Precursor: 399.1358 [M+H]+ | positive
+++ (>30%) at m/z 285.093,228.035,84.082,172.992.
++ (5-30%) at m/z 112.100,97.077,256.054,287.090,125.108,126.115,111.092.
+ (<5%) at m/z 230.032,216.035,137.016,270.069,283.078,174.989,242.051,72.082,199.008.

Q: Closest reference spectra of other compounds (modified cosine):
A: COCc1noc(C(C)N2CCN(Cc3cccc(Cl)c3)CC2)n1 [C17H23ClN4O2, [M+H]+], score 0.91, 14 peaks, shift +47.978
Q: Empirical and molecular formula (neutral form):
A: C18H24Cl2N4O2
Q: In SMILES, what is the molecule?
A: COCc1noc(C(C)N2CCN(CCc3ccc(Cl)c(Cl)c3)CC2)n1
Q: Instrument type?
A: Bruker timsTOF Pro 2
Q: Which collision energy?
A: 40 eV
Q: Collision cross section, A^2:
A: 189.7
